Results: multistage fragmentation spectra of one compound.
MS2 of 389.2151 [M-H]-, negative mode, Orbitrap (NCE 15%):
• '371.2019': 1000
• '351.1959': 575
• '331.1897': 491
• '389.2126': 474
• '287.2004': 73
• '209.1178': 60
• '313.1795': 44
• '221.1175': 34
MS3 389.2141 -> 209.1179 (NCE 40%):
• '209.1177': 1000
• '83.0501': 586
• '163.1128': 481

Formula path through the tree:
C20H31F2O5- -(C8H14F2O2)-> C12H17O3-
Which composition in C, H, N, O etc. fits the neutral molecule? C20H32F2O5. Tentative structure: CCCCC(F)(F)C1(O)CCC2C(CC(=O)C2CCCCCCC(=O)O)O1. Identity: Lubiprostone.
